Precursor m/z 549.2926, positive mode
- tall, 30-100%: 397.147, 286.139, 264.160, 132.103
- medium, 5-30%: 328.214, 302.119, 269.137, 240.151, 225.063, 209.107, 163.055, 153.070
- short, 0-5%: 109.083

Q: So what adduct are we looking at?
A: [2M+Na]+
Q: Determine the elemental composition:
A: C15H21NO3
Q: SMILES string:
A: CCOC(=O)CN(CC)C(=O)Cc1ccc(C)cc1
Q: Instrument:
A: Bruker timsTOF Pro 2
Q: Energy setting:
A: stepped 20/40/60 eV
Q: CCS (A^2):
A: 220.2
